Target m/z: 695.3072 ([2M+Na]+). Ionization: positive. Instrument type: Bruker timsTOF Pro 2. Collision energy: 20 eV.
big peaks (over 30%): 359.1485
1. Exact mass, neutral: 336.1586
2. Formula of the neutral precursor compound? C19H20N4O2
